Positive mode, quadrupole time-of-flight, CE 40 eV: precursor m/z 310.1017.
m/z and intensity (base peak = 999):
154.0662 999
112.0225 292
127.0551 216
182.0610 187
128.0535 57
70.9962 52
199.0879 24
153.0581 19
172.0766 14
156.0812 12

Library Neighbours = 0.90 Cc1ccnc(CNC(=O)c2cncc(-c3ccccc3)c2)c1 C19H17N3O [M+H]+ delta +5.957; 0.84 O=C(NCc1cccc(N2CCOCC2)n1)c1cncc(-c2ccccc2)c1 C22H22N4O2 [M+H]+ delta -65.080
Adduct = [M+H]+
Formula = C17H15N3OS
Fragments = 182.0610 C12H8NO+, 154.0662 C11H8N+, 112.0225 C5H6NS+
Groups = amide; benzene ring; pyridine; thiazole
Smiles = Cc1nc(CNC(=O)c2cncc(-c3ccccc3)c2)cs1
